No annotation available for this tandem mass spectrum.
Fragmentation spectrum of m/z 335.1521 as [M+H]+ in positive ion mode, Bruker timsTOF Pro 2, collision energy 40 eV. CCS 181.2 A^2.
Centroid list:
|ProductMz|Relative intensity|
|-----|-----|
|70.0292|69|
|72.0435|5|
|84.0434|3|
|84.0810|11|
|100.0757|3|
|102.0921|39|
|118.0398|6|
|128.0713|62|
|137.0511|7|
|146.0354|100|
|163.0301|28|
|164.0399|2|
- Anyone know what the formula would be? C16H19FN4O3
- Structure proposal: CC1CN(C(=O)NC(C)c2nc(-c3cccc(F)c3)no2)CCO1
- Identity: N-{1-[3-(3-fluorophenyl)-1,2,4-oxadiazol-5-yl]ethyl}-2-methylmorpholine-4-carboxamide
